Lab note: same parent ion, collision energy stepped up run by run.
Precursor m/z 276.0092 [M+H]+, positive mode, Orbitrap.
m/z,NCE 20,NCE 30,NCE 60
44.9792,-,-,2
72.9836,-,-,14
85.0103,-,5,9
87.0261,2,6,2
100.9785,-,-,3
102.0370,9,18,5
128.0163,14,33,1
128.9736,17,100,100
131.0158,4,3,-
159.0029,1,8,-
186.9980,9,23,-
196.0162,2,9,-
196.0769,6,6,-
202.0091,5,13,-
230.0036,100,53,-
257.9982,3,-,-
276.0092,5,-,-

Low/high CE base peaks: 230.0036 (C9H9ClNO2S+) / 128.9736 (C5H2ClO2+).
Formula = C10H10ClNO4S
Smiles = O=C(NC1(C(=O)O)CCSC1)c1ccc(Cl)o1
